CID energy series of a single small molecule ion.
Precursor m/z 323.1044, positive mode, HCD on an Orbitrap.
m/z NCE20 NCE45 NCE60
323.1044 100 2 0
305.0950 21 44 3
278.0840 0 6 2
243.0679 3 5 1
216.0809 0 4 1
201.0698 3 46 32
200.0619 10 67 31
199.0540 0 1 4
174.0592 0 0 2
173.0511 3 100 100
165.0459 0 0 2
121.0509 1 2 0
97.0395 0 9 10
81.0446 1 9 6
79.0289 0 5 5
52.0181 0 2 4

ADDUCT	[M+H]+
FRAGMENTS	305.0950 C16H10FN6+, 200.0619 C11H7FN3+
FORMULA	C16H11FN6O
SMILES	O=C(NNc1nc2cc(F)ccc2n2cccc12)c1cnccn1
